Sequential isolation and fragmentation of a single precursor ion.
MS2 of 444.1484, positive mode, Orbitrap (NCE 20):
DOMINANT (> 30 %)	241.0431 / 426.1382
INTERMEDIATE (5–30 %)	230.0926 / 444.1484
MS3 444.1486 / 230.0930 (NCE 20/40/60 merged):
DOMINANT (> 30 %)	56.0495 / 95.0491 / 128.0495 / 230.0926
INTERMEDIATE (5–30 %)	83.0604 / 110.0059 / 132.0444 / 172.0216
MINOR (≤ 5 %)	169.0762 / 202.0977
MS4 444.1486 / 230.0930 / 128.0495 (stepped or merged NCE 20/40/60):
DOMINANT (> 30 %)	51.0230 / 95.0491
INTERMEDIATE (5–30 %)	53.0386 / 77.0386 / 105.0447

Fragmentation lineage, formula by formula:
C24H22N5O2S+, minus C12H10N2S gives C12H12N3O2+
{"adduct": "[M+H]+", "formula": "C24H21N5O2S", "smiles": "c1cccc(-n2nc(C)c3cc(C(=O)Nc4c(C)n(C)n(-c5ccccc5)c4=O)sc32)c1"}
